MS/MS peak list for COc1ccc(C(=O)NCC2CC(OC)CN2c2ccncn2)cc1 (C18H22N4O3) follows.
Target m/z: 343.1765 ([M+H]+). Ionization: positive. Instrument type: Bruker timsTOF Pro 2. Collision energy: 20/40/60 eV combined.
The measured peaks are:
strong (>30%): 343.177 [C18H23N4O3+] 135.044 [C8H7O2+]
medium (5-30%): 192.113 [C10H14N3O+] 160.087 [C9H10N3+] 107.050 [C7H7O+] 92.026 [C4H2N3+] 77.039 [C6H5+]
weak (<5%): 152.082 [C7H10N3O+] 137.059 [C8H9O2+] 120.056 [C6H6N3+]
